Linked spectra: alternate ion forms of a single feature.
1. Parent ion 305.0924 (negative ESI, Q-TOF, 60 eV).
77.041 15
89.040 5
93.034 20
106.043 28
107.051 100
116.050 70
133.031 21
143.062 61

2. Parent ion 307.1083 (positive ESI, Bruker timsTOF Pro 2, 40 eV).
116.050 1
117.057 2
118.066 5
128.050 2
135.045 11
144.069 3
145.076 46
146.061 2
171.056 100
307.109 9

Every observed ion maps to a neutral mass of 306.0997 from 305.0924 as [M-H]-, 306.1010 from 307.1083 as [M+H]+.
Q: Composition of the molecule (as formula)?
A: C18H14N2O3
Q: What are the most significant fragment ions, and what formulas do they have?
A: from the [M+H]+ precursor, 171.056 C10H7N2O+; 145.076 C9H9N2+; 144.069 C9H8N2+; 135.045 C8H7O2+; 118.066 C8H8N+
Q: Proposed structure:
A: O=C(Cc1ccc2c(c1)OCO2)Nc1cnc2ccccc2c1
